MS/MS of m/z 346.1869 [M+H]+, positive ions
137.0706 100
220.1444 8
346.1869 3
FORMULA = C17H23N5O3
RDBE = 9
GROUPS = amide; methoxy; piperidine; pyrazole
SMILES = c1(C)c(C(=O)N2CCCC(Oc3cncc(OC)n3)C2)c(C)nn1C
INSTRUMENT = Orbitrap ID-X
COLLISION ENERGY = NCE 20%
